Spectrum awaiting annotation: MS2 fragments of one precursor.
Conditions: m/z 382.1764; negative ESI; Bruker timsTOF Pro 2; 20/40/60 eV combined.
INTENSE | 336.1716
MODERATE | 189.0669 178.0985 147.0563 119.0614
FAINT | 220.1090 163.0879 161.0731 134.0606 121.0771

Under [M+HCOO]-, neutral M equals 382.1764 - 44.9982 = 337.1782 Da.
Formula: C20H23N3O2, -2.5 ppm, RDBE 11 (one of 28 candidates at 10 ppm).
Proposed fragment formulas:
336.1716 C20H22N3O2-, loss of formic acid from the adduct (CH2O2)
220.1090 C11H14N3O2-, loss of C10H10O2
189.0669 C10H9N2O2-, loss of C11H15NO2
178.0985 C9H12N3O-, loss of C12H12O3
147.0563 C8H7N2O-, loss of C13H17NO3
119.0614 C7H7N2-, loss of C14H17NO4
Rough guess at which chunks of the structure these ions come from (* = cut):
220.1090 *N(C)C(=O)NCc1cccc(NC(C)=O)c1
189.0669 *C(=O)NCc1cccc(NC(C)=O)c1
178.0985 *Nc1cccc(CNC(=O)N(*)C)c1
119.0614 *NCc1cccc(N*)c1
Solution: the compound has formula C20H23N3O2 and SMILES CC(=O)Nc1cccc(CNC(=O)N(C)C2CCc3ccccc32)c1.
